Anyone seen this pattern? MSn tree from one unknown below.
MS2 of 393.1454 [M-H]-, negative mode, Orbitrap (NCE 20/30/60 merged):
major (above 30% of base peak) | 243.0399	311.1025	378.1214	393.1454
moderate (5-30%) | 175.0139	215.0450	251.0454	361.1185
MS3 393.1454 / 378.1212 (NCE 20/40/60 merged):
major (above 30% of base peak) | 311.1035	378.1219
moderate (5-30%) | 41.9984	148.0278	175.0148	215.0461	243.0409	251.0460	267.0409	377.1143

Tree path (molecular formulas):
C22H21N2O5-, minus CH3 gives C21H18N2O5-
Deduce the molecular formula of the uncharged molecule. C22H22N2O5
Translate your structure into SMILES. CCCOc1cccc(C(=O)Nc2cc(NC(=O)c3ccco3)ccc2OC)c1
